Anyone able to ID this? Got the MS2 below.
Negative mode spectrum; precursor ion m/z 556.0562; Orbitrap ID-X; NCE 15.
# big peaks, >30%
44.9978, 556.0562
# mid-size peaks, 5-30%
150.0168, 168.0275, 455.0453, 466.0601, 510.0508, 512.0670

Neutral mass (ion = [M+HCOO]-): 556.0562 - 44.9982 = 511.0580 Da.
formula_candidates=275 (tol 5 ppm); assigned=C19H18ClF4N3O5S; error=-2.3 ppm; rdbe=10
Can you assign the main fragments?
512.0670 C19H19ClF4N3O5S-, loss of carbon dioxide (CO2)
510.0508 C19H17ClF4N3O5S-, loss of formic acid from the adduct (CH2O2)
44.9978 CHO2-, loss of C19H18ClF4N3O5S
Here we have Tiafenacil, C19H18ClF4N3O5S, whose SMILES is COC(=O)CCNC(=O)C(C)Sc1cc(-n2c(=O)cc(C(F)(F)F)n(C)c2=O)c(F)cc1Cl.
